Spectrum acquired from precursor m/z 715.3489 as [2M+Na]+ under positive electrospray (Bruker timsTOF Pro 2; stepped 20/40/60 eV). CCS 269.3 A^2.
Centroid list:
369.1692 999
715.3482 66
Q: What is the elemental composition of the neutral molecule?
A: C21H22N4O
